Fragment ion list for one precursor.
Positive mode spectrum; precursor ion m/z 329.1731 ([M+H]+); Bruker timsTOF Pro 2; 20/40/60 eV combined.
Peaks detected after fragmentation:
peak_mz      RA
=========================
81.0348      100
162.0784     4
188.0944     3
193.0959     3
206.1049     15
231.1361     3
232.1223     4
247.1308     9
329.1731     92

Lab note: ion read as [M+H]+, so M = 329.1731 - 1.0073 = 328.1658 Da.
Mass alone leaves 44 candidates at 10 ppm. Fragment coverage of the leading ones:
C13H21FN6O3 -0.3 ppm, 100%
C14H25N4O3P -1.8 ppm, 100%
C15H25ClN4O2 -2.4 ppm, 100%
C16H20N6O2 +3.2 ppm, 100%
C8H25ClN10S -4.5 ppm, 100%
Rather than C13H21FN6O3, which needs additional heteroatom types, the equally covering C16H20N6O2 is selected (+3.2 ppm, RDBE 10).
Observed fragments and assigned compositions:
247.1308 C11H15N6O+, loss of C5H6O
206.1049 C9H12N5O+, loss of C7H9NO
162.0784 C7H8N5+, loss of C9H13NO2
81.0348 C5H5O+, loss of C11H16N6O
Substructures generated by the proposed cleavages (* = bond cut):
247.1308 *N1CCN(c2ncnc3c2cnn3CCO)CC1
81.0348 *Cc1ccco1
Conclusion: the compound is OCCn1ncc2c(N3CCN(Cc4ccco4)CC3)ncnc21, formula C16H20N6O2.
